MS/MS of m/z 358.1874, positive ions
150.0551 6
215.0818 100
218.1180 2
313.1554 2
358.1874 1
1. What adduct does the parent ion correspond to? [M+H]+
2. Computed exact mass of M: 357.1801
3. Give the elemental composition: C18H23N5O3
4. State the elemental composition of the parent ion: C18H24N5O3+
5. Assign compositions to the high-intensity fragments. 215.0818 C12H11N2O2+
6. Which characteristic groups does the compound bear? amide; methoxy; tertiary amine; benzene ring; piperazine; pyrazole
7. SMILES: COc1ccccc1-n1ncc(C(=O)N2CCN(CC(N)=O)CC2)c1C
8. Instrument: Orbitrap ID-X
9. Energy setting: NCE 20%
